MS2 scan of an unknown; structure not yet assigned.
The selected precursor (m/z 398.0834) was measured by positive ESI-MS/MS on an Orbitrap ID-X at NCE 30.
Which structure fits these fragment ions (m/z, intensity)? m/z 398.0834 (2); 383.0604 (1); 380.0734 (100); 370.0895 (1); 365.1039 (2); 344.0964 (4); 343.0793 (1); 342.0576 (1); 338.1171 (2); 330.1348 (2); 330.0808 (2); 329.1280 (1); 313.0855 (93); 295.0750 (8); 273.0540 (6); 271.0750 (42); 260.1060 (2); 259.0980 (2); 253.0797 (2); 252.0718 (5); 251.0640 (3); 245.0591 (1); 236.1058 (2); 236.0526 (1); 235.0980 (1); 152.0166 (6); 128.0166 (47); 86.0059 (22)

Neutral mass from [M+H]+: 398.0834 - 1.0073 = 397.0761 Da.
Mass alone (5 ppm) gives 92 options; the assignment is C19H16ClN5OS, error -0.7 ppm, RDBE 14.
Here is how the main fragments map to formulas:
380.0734 C19H15ClN5S+, loss of water (H2O)
313.0855 C16H14ClN4O+, loss of C3H3NS
295.0750 C16H12ClN4+, loss of C3H5NOS
271.0750 C14H12ClN4+, loss of C5H5NOS
152.0166 C7H6NOS+, loss of C12H11ClN4
128.0166 C5H6NOS+, loss of C14H11ClN4
86.0059 C3H4NS+, loss of C16H13ClN4O
Product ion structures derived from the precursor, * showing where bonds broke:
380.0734 *C(C)(C#Cc1ccc2c(c1)N(c1nc(N)ncc1Cl)CC2)c1nccs1
313.0855 *C(C)(O)C#Cc1ccc2c(c1)N(c1nc(N)ncc1Cl)CC2
295.0750 *C(*)(C)C#Cc1ccc2c(c1)N(c1nc(N)ncc1Cl)CC2
271.0750 *C#Cc1ccc2c(c1)N(c1nc(N)ncc1Cl)CC2
Output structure CC(O)(C#Cc1ccc2c(c1)N(c1nc(N)ncc1Cl)CC2)c1nccs1, formula C19H16ClN5OS.
Compound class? Organic nitrogen compounds > Organonitrogen compounds > Amines
